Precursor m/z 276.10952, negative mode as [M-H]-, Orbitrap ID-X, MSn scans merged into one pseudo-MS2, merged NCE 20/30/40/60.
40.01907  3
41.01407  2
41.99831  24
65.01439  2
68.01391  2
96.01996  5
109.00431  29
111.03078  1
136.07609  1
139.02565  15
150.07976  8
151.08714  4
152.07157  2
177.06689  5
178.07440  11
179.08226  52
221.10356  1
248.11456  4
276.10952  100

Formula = C12H15N5O3
Groups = amide
Smiles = O=C(NCc1nc(=O)[nH][nH]1)c1coc(C2CCCC2)n1
